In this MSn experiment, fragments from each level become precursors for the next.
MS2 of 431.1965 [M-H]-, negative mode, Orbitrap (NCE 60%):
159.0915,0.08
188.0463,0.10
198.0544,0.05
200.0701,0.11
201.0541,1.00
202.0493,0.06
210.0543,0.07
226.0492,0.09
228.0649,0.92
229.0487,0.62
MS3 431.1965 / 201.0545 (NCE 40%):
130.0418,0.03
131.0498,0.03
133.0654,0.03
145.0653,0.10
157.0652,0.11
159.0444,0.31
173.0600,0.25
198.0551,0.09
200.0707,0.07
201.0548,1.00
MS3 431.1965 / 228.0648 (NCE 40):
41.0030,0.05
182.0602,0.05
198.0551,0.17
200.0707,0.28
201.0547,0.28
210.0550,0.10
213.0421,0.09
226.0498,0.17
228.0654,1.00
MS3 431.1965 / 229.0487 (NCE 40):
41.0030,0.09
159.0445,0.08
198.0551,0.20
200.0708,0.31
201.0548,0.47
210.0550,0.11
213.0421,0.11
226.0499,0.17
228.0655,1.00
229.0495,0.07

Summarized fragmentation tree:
C26H27N2O4-, minus C14H18N2O gives C12H9O3-
C26H27N2O4-, minus C13H17NO gives C13H10NO3-
FORMULA: C26H28N2O4
CLASS: Phenylpropanoids and polyketides / Coumarins and derivatives
SMILES: CC(C)Oc1cc2oc(=O)cc(C)c2cc1CCC(=O)NCCc1c[nH]c2ccccc12
NAME: N-[2-(1H-indol-3-yl)ethyl]-3-[4-methyl-2-oxo-7-(propan-2-yloxy)-2H-chromen-6-yl]propanamide
